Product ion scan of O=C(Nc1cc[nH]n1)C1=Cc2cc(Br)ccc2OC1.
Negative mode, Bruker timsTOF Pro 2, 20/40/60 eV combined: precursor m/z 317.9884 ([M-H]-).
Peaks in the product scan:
+++ (above 30% of base peak): 317.989 [C13H9BrN3O2-]	108.021 [C4H2N3O-]	78.919 [Br-]
++ (5-30%): 274.983 [C12H8BrN2O-]	208.961 [C9H6BrO-]	170.945 [C6H4BrO-]	134.036 [C6H4N3O-]	65.015 [C3HN2-]
+ (below 5%): 82.041 [C3H4N3-]
CCS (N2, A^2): 162.0
